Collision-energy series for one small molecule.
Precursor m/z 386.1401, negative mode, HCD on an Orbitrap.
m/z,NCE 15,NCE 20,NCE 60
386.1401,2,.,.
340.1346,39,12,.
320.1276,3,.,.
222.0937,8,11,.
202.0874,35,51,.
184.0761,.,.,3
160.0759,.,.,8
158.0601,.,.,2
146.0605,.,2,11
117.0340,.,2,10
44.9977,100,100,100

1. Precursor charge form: [M+HCOO]-
2. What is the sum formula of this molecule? C20H20FNO3
3. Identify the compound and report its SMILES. C(Cc1ccccc1F)C(=O)NCC(C)(O)c1cc2ccccc2o1
4. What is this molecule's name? N-[2-(1-benzofuran-2-yl)-2-hydroxypropyl]-3-(2-fluorophenyl)propanamide
